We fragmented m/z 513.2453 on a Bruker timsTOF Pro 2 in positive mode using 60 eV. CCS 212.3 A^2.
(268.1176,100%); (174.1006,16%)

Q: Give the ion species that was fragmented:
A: [2M+Na]+
Q: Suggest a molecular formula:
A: C12H15N5O
Q: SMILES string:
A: c1cc(C(=O)N2CCCC2Cn2cccn2)n[nH]1
